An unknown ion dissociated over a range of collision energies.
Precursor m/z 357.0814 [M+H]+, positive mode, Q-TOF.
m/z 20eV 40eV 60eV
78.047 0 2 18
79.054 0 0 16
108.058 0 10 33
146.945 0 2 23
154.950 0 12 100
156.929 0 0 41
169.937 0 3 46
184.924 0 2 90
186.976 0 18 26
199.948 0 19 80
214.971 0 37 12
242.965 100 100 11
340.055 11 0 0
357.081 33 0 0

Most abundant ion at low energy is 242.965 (C9H8BrO3+); at high energy it is 154.950 (C6H4Br+).
1. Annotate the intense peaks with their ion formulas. 340.055 C15H19BrNO3+, 242.965 C9H8BrO3+, 214.971 C8H8BrO2+, 199.948 C7H5BrO2+, 186.976 C7H8BrO+, 169.937 C6H3BrO+, 154.950 C6H4Br+, 108.058 C7H8O+
2. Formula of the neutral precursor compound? C15H21BrN2O3
3. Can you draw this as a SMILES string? COc1cc(C(=O)N2CCC(N)CC2C)cc(OC)c1Br
4. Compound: 1-(4-bromo-3,5-dimethoxybenzoyl)-2-methylpiperidin-4-amine
